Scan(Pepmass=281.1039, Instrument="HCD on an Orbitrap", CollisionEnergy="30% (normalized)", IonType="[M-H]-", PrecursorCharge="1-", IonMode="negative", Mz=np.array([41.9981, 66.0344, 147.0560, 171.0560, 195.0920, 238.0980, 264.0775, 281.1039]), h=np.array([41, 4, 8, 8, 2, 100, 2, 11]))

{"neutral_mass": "282.1117", "formula": "C15H14N4O2", "class": "Indolines", "groups": "lactam, urea, benzene ring", "smiles": "CC(=C1C(=O)Nc2ccc(NC(N)=O)cc21)c1ccc[nH]1"}
